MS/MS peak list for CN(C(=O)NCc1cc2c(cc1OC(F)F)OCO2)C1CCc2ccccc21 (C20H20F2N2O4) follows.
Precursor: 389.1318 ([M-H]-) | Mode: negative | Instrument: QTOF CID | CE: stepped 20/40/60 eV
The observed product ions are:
**WEAK (0-5%)** 146.025 [C8H4NO2-]; 169.031 [C8H6FO3-]; 349.120 [C20H17N2O4-]
**MEDIUM (5-30%)** 189.103 [C11H13N2O-]; 199.087 [C12H11N2O-]; 389.132 [C20H19F2N2O4-]
**STRONG (30-100%)** 339.135 [C19H19N2O4-]
Ion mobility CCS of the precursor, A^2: 190.2
